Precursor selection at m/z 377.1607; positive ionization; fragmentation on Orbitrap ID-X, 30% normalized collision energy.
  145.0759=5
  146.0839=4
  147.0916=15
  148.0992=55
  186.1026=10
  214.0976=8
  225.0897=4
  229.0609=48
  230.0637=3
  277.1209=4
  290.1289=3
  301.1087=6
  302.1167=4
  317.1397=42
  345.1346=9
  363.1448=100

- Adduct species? [M+H]+
- Candidate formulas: C21H20N4O3 (-0.3 ppm), C13H22ClFN8O2 (-1.1 ppm), C14H26F2O9 (-2.8 ppm), C11H26FN4O7P (+2.9 ppm); 51 CHNOPSFCl formulas within 5 ppm
- Chemical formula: C21H20N4O3
- Which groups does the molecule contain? ester; amide; methoxy; aniline nitrogen; benzene ring; pyrazole
- Inferred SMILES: COC(=O)c1cc(C(=O)N2CCN(C)c3ccccc32)n(-c2ccccc2)n1
